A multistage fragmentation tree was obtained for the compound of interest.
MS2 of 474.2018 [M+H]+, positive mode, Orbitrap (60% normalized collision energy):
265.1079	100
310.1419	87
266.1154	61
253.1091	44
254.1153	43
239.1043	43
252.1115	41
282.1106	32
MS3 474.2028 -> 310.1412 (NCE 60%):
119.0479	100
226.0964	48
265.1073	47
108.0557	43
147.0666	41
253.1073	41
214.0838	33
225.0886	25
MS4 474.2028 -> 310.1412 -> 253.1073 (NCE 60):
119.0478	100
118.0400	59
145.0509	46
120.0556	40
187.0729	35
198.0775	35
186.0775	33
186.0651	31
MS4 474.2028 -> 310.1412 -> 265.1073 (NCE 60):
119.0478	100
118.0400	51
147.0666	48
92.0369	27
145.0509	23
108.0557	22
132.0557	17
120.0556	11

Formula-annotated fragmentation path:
C20H28N9O3S+ -(C5H12N2O2S)-> C15H16N7O+ -(CH3N3)-> C14H13N4O+
- MolecularFormula: C20H27N9O3S
- Best-matching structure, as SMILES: CS(=O)(=O)N1CCN(Cc2cn3cc(-c4cnc(N)nc4)nc(N4CCOCC4)c3n2)CC1
